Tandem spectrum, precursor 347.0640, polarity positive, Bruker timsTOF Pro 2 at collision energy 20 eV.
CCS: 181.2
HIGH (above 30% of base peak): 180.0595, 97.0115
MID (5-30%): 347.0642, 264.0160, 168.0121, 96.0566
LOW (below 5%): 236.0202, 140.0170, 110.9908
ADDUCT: [M+H]+
FORMULA: C15H14N4O2S2
NAME: 2-[(thiophen-3-yl)formamido]-N-{1-[(thiophen-3-yl)methyl]-1H-pyrazol-5-yl}acetamide
SMILES: O=C(CNC(=O)c1ccsc1)Nc1ccnn1Cc1ccsc1
